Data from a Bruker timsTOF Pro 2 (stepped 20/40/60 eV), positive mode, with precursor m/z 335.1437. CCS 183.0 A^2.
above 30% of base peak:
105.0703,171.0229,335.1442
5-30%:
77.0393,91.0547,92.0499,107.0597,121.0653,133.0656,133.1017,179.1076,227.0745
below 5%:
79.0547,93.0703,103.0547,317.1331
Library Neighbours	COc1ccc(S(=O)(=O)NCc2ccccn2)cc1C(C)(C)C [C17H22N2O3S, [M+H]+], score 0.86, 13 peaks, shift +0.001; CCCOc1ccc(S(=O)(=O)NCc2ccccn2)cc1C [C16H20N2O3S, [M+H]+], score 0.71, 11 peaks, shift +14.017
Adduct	[M+H]+
Candidate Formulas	C10H22N8OS2 (+1.9 ppm), C14H21ClF2N4O (-2.3 ppm), C11H24F2N2O5S (-2.9 ppm), C17H22N2O3S (+3.9 ppm), C19H23ClO3 (+8.5 ppm); 60 CHNOPSFCl formulas within 10 ppm
Formula	C17H22N2O3S
Fragments	227.0745 C11H15O3S+, 133.1017 C10H13+, 121.0653 C8H9O+, 107.0597 C6H7N2+, 105.0703 C8H9+, 92.0499 C6H6N+, 91.0547 C7H7+, 77.0393 C6H5+
Diagnostic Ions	91.0547 = benzyl/tropylium, 77.0393 = phenyl
Groups	methoxy; sulfonamide; benzene ring; pyridine
Smiles	COc1cc(C)c(C(C)C)cc1S(=O)(=O)NCc1ccccn1
Name	2-methoxy-4-methyl-5-(propan-2-yl)-N-[(pyridin-2-yl)methyl]benzene-1-sulfonamide
